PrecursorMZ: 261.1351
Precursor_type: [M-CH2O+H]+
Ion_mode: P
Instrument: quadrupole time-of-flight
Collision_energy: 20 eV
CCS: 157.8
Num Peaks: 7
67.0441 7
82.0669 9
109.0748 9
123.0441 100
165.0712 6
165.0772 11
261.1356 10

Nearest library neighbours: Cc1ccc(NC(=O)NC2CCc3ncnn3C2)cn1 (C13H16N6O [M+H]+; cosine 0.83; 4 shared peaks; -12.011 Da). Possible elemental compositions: C14H18N4O3 (+1.7 ppm), C11H22ClF3N2O (+3.8 ppm), C9H19ClN8O (+4.7 ppm), C9H18F4N4O2 (+6.2 ppm); 18 CHNOPSFCl formulas within 10 ppm. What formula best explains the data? C14H18N4O3. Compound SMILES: COC1CN(C(=O)c2oc(C)cc2C)CC1c1c[nH]nn1.
